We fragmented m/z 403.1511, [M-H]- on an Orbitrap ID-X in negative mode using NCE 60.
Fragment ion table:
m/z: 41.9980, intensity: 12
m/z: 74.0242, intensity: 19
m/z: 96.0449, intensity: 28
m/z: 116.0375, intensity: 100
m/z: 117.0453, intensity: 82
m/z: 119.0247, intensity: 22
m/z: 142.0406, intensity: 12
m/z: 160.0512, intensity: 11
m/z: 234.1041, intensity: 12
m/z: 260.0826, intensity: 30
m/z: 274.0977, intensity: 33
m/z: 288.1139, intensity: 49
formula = C21H20N6O3
smiles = O=C1COCC(CC2CN(C(=O)c3cccc(-n4cnnn4)c3)c3ccccc32)N1
